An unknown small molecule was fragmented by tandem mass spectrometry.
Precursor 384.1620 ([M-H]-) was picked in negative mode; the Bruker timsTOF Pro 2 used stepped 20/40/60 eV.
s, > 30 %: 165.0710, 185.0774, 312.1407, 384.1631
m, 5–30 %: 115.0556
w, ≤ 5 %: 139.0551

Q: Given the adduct [M-H]-, what is the neutral mass? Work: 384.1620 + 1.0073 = 385.1693 Da.
79 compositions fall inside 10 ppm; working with C22H24FNO4 (+0.9 ppm; RDBE 11).
Candidate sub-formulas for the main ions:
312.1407 C19H19FNO2-, loss of C3H4O2
185.0774 C13H10F-, loss of C9H13NO4
165.0710 C13H9-, loss of C9H14FNO4
Fragment-to-structure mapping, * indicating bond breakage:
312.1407 *N(C(=O)c1ccc(-c2ccc(C)cc2)cc1F)C1CCOCC1
185.0774 *c1ccc(-c2ccc(C)cc2)cc1F
165.0710 *c1ccc(-c2ccc(C)cc2)cc1*
What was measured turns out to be Cc1ccc(-c2ccc(C(=O)N(CCC(=O)O)C3CCOCC3)c(F)c2)cc1, i.e. C22H24FNO4.
